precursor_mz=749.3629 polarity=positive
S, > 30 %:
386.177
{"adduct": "[2M+Na]+", "formula": "C18H23F2N5O", "instrument": "Bruker timsTOF Pro 2", "collision_energy": "40 eV", "ccs": "259.4"}
